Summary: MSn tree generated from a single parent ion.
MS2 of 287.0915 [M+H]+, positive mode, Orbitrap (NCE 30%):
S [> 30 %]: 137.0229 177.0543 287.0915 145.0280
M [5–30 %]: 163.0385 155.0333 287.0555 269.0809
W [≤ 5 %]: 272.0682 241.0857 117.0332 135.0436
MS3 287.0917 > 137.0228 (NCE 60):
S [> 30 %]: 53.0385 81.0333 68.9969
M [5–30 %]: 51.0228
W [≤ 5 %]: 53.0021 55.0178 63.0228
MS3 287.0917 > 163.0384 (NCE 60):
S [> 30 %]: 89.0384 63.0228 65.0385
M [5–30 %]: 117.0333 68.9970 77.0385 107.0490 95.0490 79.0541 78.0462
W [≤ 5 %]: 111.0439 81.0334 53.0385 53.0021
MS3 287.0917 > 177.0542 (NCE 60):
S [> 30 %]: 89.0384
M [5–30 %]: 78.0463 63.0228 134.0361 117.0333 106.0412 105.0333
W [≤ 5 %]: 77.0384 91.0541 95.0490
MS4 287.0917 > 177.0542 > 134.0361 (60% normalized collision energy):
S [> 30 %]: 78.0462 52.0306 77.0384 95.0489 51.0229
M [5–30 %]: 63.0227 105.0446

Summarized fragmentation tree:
C16H15O5+ -(C9H10O2)-> C7H5O3+
C16H15O5+ -(C7H8O2)-> C9H7O3+
C16H15O5+ -(C6H6O2)-> C10H9O3+ -(C2H3O)-> C8H6O2+
Formula: C16H14O5
Class: Phenylpropanoids and polyketides / Linear 1,3-diarylpropanoids
Smiles: Oc1ccc(C=CC(=O)c2ccc(O)cc2O)cc1OC
Name: Homobutein
Main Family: Fabaceae
